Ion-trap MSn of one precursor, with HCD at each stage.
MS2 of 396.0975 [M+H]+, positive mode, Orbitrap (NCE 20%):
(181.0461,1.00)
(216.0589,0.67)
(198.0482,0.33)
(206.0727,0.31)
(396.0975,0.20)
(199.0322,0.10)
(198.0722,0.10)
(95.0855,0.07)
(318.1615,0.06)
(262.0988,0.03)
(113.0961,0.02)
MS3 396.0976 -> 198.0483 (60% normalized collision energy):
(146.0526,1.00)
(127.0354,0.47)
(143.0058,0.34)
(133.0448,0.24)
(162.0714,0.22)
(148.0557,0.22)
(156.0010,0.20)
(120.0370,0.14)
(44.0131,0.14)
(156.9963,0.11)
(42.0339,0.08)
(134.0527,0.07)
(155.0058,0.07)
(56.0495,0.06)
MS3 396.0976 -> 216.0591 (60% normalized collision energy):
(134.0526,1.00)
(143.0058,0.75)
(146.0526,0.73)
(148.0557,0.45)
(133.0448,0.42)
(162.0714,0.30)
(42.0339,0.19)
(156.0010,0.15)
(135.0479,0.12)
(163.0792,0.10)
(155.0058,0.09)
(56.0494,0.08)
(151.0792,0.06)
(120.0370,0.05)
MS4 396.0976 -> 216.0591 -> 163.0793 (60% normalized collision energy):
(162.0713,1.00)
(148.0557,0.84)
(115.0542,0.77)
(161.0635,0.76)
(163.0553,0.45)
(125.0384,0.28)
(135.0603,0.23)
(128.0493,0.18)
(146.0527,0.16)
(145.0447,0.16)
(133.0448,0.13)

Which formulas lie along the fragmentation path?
C20H18ClF3NO2+ -(C10H8F2O2)-> C10H10ClFN+
C20H18ClF3NO2+ -(C10H6F2O)-> C10H12ClFNO+ -(ClH2O)-> C10H10FN+
Formula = C20H17ClF3NO2
Smiles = N(C(=O)C1CC1c1c(F)cccc1F)C1CCOC1c1ccc(Cl)c(F)c1
